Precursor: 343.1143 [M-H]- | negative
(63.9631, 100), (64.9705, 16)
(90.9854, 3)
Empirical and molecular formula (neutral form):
C15H24N2O3S2
Groups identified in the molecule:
sulfone; urea; thiophene
Identity:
7,7-dimethyl-1,1-dioxo-N-[1-(thiophen-2-yl)propan-2-yl]-1lambda6,4-thiazepane-4-carboxamide
Write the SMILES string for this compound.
CC(Cc1cccs1)NC(=O)N1CCC(C)(C)S(=O)(=O)CC1
Which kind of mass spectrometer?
Bruker timsTOF Pro 2
Which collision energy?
60 eV
Collision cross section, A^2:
178.3
